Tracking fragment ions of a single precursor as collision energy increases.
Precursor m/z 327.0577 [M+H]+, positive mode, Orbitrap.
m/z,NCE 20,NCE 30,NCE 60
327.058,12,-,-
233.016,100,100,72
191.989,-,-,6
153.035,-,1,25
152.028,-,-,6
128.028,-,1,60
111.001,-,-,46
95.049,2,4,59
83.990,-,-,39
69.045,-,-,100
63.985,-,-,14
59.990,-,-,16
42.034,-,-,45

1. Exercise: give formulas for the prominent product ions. 233.016 C6H9N4O2S2+; 153.035 C6H7N3S+; 95.049 C6H7O+; 63.985 H2NOS+
2. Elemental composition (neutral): C12H14N4O3S2
3. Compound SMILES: n1c(C)sc2nc(C)c(S(=O)(=O)NCc3ccc(C)o3)n12
4. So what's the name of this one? 2,6-DIMETHYL-N-[(5-METHYLFURAN-2-YL)METHYL]IMIDAZO[2,1-B][1,3,4]THIADIAZOLE-5-SULFONAMIDE
